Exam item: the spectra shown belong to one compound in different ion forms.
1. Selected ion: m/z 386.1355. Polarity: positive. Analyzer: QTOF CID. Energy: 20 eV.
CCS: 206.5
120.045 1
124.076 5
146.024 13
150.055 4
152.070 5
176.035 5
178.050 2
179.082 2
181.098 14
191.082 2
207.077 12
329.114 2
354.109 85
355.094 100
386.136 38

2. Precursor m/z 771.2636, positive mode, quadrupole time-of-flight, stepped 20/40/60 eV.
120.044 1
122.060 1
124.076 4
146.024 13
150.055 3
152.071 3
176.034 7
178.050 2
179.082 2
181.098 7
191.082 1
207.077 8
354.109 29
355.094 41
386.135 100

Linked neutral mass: 385.1282 from 386.1355 as [M+H]+; 385.1282 from 771.2636 as [2M+H]+
formula	C19H19N3O6
fragments	from the [M+H]+ precursor, 355.094 C18H15N2O6+, 354.109 C18H16N3O5+, 207.077 C10H11N2O3+, 181.098 C9H13N2O2+, 146.024 C8H4NO2+
smiles	CNC(=O)c1ccc(OC)c(NC(=O)C(=O)Nc2ccc(C(=O)OC)cc2)c1
